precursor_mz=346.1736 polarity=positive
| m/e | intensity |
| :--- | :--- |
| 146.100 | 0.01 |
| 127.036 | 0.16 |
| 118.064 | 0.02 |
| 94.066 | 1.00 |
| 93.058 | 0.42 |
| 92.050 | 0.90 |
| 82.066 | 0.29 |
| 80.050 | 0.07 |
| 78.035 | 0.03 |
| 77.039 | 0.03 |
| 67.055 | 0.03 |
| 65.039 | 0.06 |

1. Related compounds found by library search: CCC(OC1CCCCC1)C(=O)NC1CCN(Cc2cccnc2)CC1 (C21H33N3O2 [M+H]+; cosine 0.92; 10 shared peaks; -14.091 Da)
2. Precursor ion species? [M+H]+
3. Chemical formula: C19H21F2N3O
4. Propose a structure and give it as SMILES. C1CN(Cc2cccnc2)CCC1NC(=O)Cc1ccc(F)c(F)c1
5. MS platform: Bruker timsTOF Pro 2
6. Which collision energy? 60 eV
7. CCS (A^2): 183.3
